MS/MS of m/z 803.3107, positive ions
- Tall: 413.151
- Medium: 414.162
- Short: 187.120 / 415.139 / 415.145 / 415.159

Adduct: [2M+Na]+
Formula: C20H26N2O4S
Instrument: Bruker timsTOF Pro 2
Collision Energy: 40 eV
Ccs: 291.2
